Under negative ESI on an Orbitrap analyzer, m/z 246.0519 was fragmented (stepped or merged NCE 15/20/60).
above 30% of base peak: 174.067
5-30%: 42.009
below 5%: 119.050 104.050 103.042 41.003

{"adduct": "[M-H]-", "formula": "C11H9N3O4", "smiles": "[N-]=[N+]=NCc1cccc(C(O)=CC(=O)C(=O)O)c1", "name": "HIV-1 Integrase Inhibitor"}
